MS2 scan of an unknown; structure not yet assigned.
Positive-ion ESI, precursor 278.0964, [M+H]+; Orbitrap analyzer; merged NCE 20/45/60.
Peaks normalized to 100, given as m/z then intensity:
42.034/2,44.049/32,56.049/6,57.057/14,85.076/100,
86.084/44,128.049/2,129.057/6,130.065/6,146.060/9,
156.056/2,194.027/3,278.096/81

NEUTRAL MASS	277.0885
PRECURSOR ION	C13H16N3O2S+
FRAGMENTS	86.084 C4H10N2+; 85.076 C4H9N2+; 57.057 C3H7N+; 56.049 C3H6N+; 44.049 C2H6N+
FORMULA	C13H15N3O2S
RDBE	8
CLASS	Organoheterocyclic compounds > Isoquinolines and derivatives
GROUPS	secondary amine, sulfonamide, benzene ring, pyridine, piperazine
SMILES	O=S(=O)(c1cccc2cnccc12)N1CCNCC1
